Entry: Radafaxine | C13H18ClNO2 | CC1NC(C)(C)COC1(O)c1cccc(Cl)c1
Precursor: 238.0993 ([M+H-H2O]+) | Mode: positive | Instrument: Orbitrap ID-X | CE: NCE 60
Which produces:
peak_mz	55.054	56.049	71.073	72.080	84.081	95.049	103.054	105.033	115.054	130.065	131.073	132.081	139.031	150.023	166.042	167.050
RA	28	20	13	7	7	18	100	14	21	59	91	38	86	15	43	23
ann	C4H7+	C3H6N+	C4H9N+	C4H10N+	C5H10N+	C6H7O+	C8H7+	C7H5O+	C9H7+	C9H8N+	C9H9N+	C9H10N+	C8H8Cl+	C9H7Cl+	C9H9ClN+	-
